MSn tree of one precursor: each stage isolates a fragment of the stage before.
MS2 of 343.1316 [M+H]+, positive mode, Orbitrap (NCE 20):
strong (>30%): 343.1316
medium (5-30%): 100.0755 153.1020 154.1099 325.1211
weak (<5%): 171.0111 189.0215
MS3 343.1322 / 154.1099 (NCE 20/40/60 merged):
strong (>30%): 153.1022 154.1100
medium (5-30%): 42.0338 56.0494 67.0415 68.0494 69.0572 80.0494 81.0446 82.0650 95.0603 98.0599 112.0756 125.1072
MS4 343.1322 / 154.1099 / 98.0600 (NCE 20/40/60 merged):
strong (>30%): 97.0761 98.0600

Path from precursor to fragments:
C15H23N2O5S+, minus C7H9O4S gives C8H14N2O+, minus C3H6N gives C5H8NO+
Assigned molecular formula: C15H22N2O5S
What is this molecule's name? rac-(3R,4R)-1-(2-methoxybenzenesulfonyl)-4-(morpholin-4-yl)pyrrolidin-3-ol
Propose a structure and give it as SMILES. O1CCN(C2CN(S(=O)(=O)c3ccccc3OC)CC2O)CC1
